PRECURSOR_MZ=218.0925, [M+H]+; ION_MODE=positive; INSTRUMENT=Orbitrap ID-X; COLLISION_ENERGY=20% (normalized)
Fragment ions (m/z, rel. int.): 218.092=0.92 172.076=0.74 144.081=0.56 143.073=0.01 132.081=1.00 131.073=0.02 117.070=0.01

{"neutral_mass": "217.0851", "formula": "C11H11N3O2", "rdbe": "8", "groups": "carboxylic acid, benzene ring", "smiles": "Cc1cccc(-n2nnc(C(=O)O)c2C)c1", "name": "5-methyl-1-(3-methylphenyl)-1H-1,2,3-triazole-4-carboxylic acid"}
